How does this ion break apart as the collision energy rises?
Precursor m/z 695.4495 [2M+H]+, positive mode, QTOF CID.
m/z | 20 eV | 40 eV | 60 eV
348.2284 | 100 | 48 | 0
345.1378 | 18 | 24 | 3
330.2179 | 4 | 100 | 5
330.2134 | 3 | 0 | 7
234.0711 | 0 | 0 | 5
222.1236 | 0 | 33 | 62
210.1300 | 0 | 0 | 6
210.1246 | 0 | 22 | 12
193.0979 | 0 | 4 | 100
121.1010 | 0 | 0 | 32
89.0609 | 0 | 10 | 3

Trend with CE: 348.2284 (C19H30N3O3+) dominant early, 193.0979 (C10H13N2O2+) dominant late.
Question: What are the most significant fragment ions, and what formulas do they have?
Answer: 348.2284 C19H30N3O3+, 330.2179 C19H28N3O2+, 222.1236 C11H16N3O2+, 210.1246 C10H16N3O2+, 193.0979 C10H13N2O2+, 121.1010 C9H13+
Question: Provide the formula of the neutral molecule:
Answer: C19H29N3O3
Question: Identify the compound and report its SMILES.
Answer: Cc1nc(C(C)(C)C)[nH]c(=O)c1C(=O)N1CCC2(O)CCCCC2C1
